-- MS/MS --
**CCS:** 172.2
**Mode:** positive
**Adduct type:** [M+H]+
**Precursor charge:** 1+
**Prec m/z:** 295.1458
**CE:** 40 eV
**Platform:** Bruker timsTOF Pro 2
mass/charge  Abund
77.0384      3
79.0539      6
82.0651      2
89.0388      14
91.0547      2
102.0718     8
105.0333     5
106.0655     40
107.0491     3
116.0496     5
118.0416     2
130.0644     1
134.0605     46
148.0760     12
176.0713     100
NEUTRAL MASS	294.1380
PRECURSOR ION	C15H20FN2O3+
FRAGMENTS	148.0760 C9H10NO+; 134.0605 C8H8NO+; 106.0655 C7H8N+; 102.0718 C5H9FN+; 89.0388 C7H5+
DIAGNOSTIC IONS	105.0333 = benzoyl; 91.0547 = benzyl/tropylium; 77.0384 = phenyl
FORMULA	C15H19FN2O3
RDBE	7
GROUPS	amide; alcohol; benzene ring; pyrrolidine
SMILES	CC(=O)NCc1ccc(C(=O)N2CC(F)CC2CO)cc1
